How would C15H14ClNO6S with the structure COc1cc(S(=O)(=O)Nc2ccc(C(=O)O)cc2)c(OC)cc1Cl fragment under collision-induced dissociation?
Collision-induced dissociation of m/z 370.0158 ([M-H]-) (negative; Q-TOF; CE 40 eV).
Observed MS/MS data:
# mass,Height,annotation
92.0515,12,C6H6N-
136.0406,16,C7H6NO2-
154.9901,14,C7H4ClO2-
196.0399,19,
232.0173,84,
276.0074,100,
295.9796,18,C12H7ClNO4S-
311.0030,26,C13H10ClNO4S-
Ion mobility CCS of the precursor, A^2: 180.6
